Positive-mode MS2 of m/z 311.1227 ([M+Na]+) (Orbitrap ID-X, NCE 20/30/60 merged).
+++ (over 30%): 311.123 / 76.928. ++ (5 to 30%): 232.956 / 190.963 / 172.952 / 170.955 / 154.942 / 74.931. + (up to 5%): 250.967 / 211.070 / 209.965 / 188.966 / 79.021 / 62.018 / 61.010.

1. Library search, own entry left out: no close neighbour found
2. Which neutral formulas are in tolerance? C13H16N6O2 (0.0 ppm), C15H19F3O2 (-0.8 ppm), C10H20ClF3N4 (+2.2 ppm), C12H20F4O3 (-4.8 ppm); 14 CHNOPSFCl formulas within 5 ppm
3. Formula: C13H16N6O2
4. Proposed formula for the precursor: C13H16N6NaO2+
5. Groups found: amide; pyrimidine
6. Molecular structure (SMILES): CC(OCC1CC1)C(=O)Nc1ncnn1-c1ncccn1
